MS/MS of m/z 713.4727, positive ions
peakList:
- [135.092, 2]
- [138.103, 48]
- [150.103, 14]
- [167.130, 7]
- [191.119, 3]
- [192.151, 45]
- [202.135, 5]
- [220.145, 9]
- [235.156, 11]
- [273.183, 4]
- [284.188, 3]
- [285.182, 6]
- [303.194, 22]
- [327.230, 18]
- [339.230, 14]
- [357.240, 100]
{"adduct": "[2M+H]+", "formula": "C19H28N6O", "fragments": "357.240 C19H29N6O+, 327.230 C18H27N6+, 303.194 C15H23N6O+, 192.151 C11H18N3+, 138.103 C7H12N3+", "rdbe": "9", "groups": "secondary amine; pyrazole", "smiles": "c1cc(C2OCCC2NCc2nnc3n2CCCCC3)n(CC2CC2)n1", "instrument": "Bruker timsTOF Pro 2", "collision_energy": "60 eV", "ccs": "263.0"}
